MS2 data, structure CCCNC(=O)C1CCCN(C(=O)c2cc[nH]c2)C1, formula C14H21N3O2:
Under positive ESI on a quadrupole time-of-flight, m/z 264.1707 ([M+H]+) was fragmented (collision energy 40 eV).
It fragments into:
|| No. || Peak m/z || int || assignment ||
|| 1 || 171.1500 || 34 || C9H19N2O+ ||
|| 2 || 153.1396 || 21 || C9H17N2+ ||
|| 3 || 142.1236 || 15 || C8H16NO+ ||
|| 4 || 112.0766 || 34 || C6H10NO+ ||
|| 5 || 94.0296 || 100 || C5H4NO+ ||
|| 6 || 84.0817 || 40 || C5H10N+ ||
